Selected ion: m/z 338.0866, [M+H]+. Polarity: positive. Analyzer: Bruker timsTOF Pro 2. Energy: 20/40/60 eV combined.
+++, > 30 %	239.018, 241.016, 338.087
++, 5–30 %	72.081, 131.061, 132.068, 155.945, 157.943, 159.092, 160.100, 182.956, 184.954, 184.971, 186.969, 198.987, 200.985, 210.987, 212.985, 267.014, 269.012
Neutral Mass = 337.0790
Precursor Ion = C15H21BrN3O+
Fragments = 239.018 C10H12BrN2+; 198.987 C7H8BrN2+; 72.081 C4H10N+
Formula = C15H20BrN3O
Rdbe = 7
Groups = amide, aniline nitrogen, pyridine, piperidine, pyrrolidine, aryl bromide
Smiles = O=C(C1CCCN(c2cncc(Br)c2)C1)N1CCCC1
